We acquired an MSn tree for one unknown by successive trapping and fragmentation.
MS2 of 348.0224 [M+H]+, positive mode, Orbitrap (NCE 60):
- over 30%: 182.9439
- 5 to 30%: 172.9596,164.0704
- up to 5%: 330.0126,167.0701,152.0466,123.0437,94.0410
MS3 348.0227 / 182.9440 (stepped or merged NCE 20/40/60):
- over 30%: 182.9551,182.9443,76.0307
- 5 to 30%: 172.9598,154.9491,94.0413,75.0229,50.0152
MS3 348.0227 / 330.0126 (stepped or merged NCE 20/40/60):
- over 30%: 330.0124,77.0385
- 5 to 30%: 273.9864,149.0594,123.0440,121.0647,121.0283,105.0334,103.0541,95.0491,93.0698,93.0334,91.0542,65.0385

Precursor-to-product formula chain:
C16H15BrNO3+, minus C9H11NO2 gives C7H4BrO+
C16H15BrNO3+, minus H2O gives C16H13BrNO2+
Formula: C16H14BrNO3
Smiles: c1(Br)ccc(C(=O)Nc2cc(C)c3c(c2)OCCO3)cc1
